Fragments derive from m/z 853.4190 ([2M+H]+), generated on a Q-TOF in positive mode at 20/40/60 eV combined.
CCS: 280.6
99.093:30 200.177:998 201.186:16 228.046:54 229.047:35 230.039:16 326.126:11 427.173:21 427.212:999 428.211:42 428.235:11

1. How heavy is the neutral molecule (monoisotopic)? 426.2049
2. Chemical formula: C18H30N6O4S
3. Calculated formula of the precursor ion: C36H61N12O8S2+
4. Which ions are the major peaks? 427.212 C18H31N6O4S+, 200.177 C10H22N3O+, 99.093 C5H11N2+
5. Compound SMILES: C1CN(CC(=O)N(CC)CC)CCN1C(=O)Nc1ccnn1C1CCS(=O)(=O)C1
